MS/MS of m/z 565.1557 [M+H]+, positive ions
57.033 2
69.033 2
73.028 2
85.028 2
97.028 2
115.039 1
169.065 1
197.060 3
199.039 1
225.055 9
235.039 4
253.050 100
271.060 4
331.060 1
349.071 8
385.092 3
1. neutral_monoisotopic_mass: 564.1479
2. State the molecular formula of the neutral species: C26H28O14
3. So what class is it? Anthracenes / Anthraquinones
4. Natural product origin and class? Polyketides > Polycyclic aromatic polyketides > Anthraquinones and anthrones
5. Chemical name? Lucidin-3-O-primveroside
6. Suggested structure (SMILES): O=C1c2ccccc2C(=O)c2c1cc(OC1OC(COC3OCC(O)C(O)C3O)C(O)C(O)C1O)c(CO)c2O
7. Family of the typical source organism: Rubiaceae
8. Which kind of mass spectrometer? Orbitrap ID-X
9. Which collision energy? merged NCE 15/20/60
